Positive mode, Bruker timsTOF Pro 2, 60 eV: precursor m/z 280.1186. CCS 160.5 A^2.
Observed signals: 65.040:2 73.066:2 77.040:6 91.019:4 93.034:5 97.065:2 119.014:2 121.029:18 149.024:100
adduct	[M+H]+
neutral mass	279.1107
formula	C14H17NO5
rdbe	7
groups	carboxylic acid, amide, benzene ring
smiles	CCC(C)(CC(=O)O)NC(=O)c1cccc2c1OCO2
name	3-[(1,3-dioxaindan-4-yl)formamido]-3-methylpentanoic acid
